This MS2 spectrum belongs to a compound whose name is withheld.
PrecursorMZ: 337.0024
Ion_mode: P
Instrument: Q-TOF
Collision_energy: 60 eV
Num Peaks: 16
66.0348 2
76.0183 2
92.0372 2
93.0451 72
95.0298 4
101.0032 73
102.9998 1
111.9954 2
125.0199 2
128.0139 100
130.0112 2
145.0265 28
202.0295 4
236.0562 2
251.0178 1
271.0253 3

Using [M+H]+, the arithmetic 337.0024 - 1.0073 gives 335.9951 Da for M.
Formula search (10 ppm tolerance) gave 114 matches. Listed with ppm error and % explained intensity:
C12H8ClF3N2O2S +1.2 ppm, 100%
C8H9F4N2O4PS -1.6 ppm, 100%
C9H7Cl2FN6O3 +3.1 ppm, 100%
Tie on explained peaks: C12H8ClF3N2O2S vs C9H7Cl2FN6O3. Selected C12H8ClF3N2O2S at +1.2 ppm, RDBE 8.
Here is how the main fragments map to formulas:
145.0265 C7H4F3+, loss of C5H5ClN2O2S
93.0451 C5H5N2+, loss of C7H4ClF3O2S
Substructures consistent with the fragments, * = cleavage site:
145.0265 *c1cccc(C(F)(F)F)c1
93.0451 *Nc1ncccc1*
Correct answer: O=S(=O)(Nc1ncccc1Cl)c1cccc(C(F)(F)F)c1 with formula C12H8ClF3N2O2S
